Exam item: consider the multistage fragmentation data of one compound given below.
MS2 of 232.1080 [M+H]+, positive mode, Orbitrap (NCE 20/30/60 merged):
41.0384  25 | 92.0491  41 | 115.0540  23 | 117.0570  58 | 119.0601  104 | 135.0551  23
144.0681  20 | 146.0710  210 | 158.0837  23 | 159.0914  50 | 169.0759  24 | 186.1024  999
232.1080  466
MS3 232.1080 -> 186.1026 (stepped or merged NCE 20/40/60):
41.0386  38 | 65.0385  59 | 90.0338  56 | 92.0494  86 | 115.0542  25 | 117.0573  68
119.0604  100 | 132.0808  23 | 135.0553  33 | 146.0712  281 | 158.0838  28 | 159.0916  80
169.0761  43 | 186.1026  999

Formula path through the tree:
C12H14N3O2+ -(CH2O2)-> C11H12N3+
Q: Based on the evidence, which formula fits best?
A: C12H13N3O2
Q: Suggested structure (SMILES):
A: Cc1cnc2c(c1)c(C1CC1)nn2CC(=O)O
